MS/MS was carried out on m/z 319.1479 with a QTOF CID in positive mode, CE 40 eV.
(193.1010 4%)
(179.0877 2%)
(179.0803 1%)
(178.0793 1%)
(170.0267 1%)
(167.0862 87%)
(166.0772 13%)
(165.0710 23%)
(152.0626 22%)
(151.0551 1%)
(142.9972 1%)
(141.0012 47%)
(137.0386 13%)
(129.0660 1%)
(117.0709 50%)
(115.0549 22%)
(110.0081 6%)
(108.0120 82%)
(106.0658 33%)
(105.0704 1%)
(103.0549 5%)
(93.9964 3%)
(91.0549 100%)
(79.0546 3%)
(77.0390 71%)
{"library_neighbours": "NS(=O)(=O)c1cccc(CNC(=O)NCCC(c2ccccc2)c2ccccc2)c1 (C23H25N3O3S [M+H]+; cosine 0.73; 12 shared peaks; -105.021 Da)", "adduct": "[M+H]+", "formula": "C17H22N2O2S", "fragments": "167.0862 C13H11+, 166.0772 C5H14N2O2S+, 165.0710 C13H9+, 117.0709 C9H9+, 115.0549 C9H7+, 108.0120 C2H6NO2S+, 91.0549 C7H7+, 77.0390 C6H5+", "diagnostic_ions": "91.0549 = benzyl/tropylium, 77.0390 = phenyl", "rdbe": "8", "smiles": "CN(C)S(=O)(=O)NCCC(c1ccccc1)c1ccccc1"}
